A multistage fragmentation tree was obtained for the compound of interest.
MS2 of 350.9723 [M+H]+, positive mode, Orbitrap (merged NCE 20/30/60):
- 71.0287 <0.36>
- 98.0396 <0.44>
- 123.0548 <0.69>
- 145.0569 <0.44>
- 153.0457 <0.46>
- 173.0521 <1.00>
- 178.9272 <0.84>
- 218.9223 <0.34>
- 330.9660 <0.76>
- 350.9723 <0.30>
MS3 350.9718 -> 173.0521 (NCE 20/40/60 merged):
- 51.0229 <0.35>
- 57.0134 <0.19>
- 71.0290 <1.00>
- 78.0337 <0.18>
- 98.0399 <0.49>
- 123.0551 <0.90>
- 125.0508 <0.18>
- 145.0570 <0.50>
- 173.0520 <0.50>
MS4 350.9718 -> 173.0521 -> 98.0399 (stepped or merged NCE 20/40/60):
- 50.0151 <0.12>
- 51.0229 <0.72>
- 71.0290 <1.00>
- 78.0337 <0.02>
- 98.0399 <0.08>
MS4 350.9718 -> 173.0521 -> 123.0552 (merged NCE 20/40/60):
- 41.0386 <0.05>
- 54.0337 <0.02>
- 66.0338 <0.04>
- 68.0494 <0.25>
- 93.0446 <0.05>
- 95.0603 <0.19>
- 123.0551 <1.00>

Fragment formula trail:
C10H10BrF2N4OS+ -(C3H3BrN2S)-> C7H7F2N2O+ -(C2H2FNO)-> C5H5FN+
C10H10BrF2N4OS+ -(C3H3BrN2S)-> C7H7F2N2O+ -(CF2)-> C6H7N2O+
1. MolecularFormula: C10H9BrF2N4OS
2. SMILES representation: Cc1cc(C(F)F)nn1CC(=O)Nc1ncc(Br)s1
